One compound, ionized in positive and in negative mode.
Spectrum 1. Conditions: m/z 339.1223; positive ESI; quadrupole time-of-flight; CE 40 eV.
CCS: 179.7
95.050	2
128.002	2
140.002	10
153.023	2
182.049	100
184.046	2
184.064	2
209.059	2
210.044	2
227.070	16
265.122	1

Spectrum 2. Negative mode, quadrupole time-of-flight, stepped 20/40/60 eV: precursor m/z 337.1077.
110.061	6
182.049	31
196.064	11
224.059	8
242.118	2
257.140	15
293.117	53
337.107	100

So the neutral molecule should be 338.1150 from 339.1223 as [M+H]+, 338.1150 from 337.1077 as [M-H]-.
FORMULA: C15H19ClN4O3
FRAGMENTS: from the [M-H]- precursor, 293.117 C14H18ClN4O-; 257.140 C14H17N4O-; 224.059 C10H11ClN3O-; 196.064 C9H11ClN3-; 182.049 C8H9ClN3-
SMILES: CC(NC(=O)c1nc(N2CCCC2)ncc1Cl)(C(=O)O)C1CC1
NAME: 2-{[5-chloro-2-(pyrrolidin-1-yl)pyrimidin-4-yl]formamido}-2-cyclopropylpropanoic acid
